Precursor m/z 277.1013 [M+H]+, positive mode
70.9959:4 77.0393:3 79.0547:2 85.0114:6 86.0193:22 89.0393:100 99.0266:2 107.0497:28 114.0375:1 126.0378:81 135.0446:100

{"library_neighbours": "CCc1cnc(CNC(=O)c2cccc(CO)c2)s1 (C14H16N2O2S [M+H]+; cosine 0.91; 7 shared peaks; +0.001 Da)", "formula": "C14H16N2O2S", "fragments": "135.0446 C8H7O2+, 126.0378 C6H8NS+, 89.0393 C7H5+", "diagnostic_ions": "77.0393 = phenyl", "smiles": "Cc1nc(CNC(=O)c2cccc(CO)c2)sc1C", "instrument": "Bruker timsTOF Pro 2", "collision_energy": "40 eV", "ccs": "168.0"}
